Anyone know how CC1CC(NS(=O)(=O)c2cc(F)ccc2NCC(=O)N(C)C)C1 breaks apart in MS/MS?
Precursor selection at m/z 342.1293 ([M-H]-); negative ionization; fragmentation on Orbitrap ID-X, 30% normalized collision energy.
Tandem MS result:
{63.9620, 3}
{64.9699, 4}
{110.0408, 5}
{138.0720, 8}
{148.0433, 5}
{150.0356, 100}
{164.0513, 9}
{195.0934, 3}
{206.0982, 29}
{212.9900, 5}
{213.0132, 4}
{213.9975, 91}
{233.1086, 4}
{255.0244, 11}
{259.0555, 64}
{269.0763, 9}
{296.1405, 4}
{297.0712, 45}
{300.0822, 45}
{342.1292, 64}
